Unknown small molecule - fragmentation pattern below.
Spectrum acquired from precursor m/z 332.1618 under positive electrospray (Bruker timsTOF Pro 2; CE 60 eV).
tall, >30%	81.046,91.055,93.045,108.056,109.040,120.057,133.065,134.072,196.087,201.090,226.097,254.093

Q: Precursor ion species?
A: [M+H]+
Q: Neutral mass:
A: 331.1532
Q: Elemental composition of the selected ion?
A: C17H22N3O4+
Q: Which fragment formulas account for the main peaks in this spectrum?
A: 226.097 C13H12N3O+; 134.072 C7H8N3+; 133.065 C9H9O+; 120.057 C6H6N3+; 108.056 C5H6N3+; 93.045 C5H5N2+; 91.055 C7H7+; 81.046 C4H5N2+
Q: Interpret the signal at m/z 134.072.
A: C7H8N3+
Q: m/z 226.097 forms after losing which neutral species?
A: C4H10O3
Q: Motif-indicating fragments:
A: 91.055 = benzyl/tropylium
Q: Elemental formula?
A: C17H21N3O4
Q: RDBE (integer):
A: 9
Q: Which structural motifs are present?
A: alcohol; methoxy; benzene ring; morpholine; pyrimidine
Q: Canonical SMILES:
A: N1(c2nccc(CO)n2)CCOC(c2ccc(OC)c(OC)c2)C1
